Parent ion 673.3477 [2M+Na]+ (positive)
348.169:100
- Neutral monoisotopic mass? 325.1790
- Which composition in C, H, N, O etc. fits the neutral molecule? C19H23N3O2
- Instrument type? Bruker timsTOF Pro 2
- CE: 20/40/60 eV combined
- Collision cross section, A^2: 271.7
